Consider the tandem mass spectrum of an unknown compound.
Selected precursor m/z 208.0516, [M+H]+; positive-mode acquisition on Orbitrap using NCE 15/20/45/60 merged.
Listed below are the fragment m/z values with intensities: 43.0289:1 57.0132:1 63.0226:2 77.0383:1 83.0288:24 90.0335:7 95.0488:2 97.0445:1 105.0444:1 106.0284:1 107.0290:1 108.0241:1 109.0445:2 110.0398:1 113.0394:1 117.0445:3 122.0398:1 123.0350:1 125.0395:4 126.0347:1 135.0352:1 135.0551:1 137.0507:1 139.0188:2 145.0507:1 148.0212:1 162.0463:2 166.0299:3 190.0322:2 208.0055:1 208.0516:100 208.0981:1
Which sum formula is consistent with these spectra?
C9H6FN3O2
Structure, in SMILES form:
O=C(O)c1ccc(-n2cncn2)c(F)c1
What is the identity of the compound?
3-fluoro-4-(1H-1,2,4-triazol-1-yl)benzoic acid
